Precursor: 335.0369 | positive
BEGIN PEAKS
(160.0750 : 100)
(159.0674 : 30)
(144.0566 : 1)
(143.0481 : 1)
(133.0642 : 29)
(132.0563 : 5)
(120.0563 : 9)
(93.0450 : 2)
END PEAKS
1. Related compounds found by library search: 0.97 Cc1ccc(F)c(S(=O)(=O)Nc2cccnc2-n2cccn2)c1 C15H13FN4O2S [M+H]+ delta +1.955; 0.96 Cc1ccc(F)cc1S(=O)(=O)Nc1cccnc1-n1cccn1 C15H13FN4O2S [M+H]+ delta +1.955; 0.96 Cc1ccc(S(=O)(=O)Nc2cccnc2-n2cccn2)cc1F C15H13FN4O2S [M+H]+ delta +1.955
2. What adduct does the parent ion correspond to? [M+H]+
3. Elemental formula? C14H11ClN4O2S
4. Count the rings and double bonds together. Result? 11
5. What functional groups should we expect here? sulfonamide; benzene ring; pyridine; pyrazole; aryl chloride
6. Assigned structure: n1cccn1-c1ncccc1NS(=O)(=O)c1ccccc1Cl
7. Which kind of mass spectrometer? Bruker timsTOF Pro 2
8. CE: 40 eV
9. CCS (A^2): 163.7
